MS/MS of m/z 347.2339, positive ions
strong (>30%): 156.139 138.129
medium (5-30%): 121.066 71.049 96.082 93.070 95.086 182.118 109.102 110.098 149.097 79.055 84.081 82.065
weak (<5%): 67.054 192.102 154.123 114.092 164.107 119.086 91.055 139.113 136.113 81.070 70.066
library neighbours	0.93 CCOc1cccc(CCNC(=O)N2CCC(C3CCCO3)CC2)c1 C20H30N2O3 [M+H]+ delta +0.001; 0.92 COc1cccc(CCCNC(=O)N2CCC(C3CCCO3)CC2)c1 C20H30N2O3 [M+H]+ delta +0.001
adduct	[M+H]+
candidate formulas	C20H30N2O3 (+2.8 ppm), C18H32F2N2S (+3.5 ppm), C14H31N6O2P (+5.8 ppm), C17H31F5O (-8.3 ppm), C17H32ClFN4 (-9.6 ppm); 20 CHNOPSFCl formulas within 10 ppm
formula	C20H30N2O3
precursor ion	C20H31N2O3+
fragments	182.118 C10H16NO2+, 156.139 C9H18NO+, 138.129 C9H16N+, 121.066 C8H9O+, 96.082 C6H10N+, 95.086 C7H11+, 93.070 C7H9+, 71.049 C4H7O+
smiles	CCOc1ccccc1CCNC(=O)N1CCC(C2CCCO2)CC1
name	N-[2-(2-ethoxyphenyl)ethyl]-4-(oxolan-2-yl)piperidine-1-carboxamide
instrument	Bruker timsTOF Pro 2
collision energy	40 eV
ccs	185.2
